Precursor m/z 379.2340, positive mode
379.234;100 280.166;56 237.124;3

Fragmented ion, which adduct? [M+H]+
Candidate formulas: C19H30N4O4 (0.0 ppm), C16H31FN4O5 (-3.0 ppm), C20H26N8 (-3.5 ppm), C20H31FN4S (+3.6 ppm); 20 CHNOPSFCl formulas within 5 ppm
Which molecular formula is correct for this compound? C19H30N4O4
What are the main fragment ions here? 280.166 C14H22N3O3+; 237.124 C12H17N2O3+
SMILES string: C1(N2C(=O)OC3CN(C(=O)CC)CC32)CCN(CC(=O)N(C)C2CC2)CC1
Which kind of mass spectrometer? Orbitrap ID-X
Energy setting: 20% (normalized)
